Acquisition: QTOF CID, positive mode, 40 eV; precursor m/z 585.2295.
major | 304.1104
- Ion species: [2M+Na]+
- MolecularFormula: C13H19N3O2S
